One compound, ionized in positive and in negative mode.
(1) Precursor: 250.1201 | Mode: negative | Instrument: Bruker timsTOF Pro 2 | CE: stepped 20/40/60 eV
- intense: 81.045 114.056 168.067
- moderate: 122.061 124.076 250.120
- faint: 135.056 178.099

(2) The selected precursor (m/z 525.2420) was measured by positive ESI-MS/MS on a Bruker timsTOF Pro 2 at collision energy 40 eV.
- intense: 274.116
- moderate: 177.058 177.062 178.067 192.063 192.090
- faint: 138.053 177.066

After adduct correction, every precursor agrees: 251.1274 from 250.1201 as [M-H]-, 251.1264 from 525.2420 as [2M+Na]+.
Q: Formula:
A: C12H17N3O3
Q: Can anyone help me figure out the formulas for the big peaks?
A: from the [M-H]- precursor, 168.067 C8H10NO3-, 124.076 C7H10NO-, 122.061 C7H8NO-, 114.056 C5H8NO2-, 81.045 C4H5N2-
Q: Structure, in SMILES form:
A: Cc1cnn(CCC(=O)N2CCCC2C(=O)O)c1
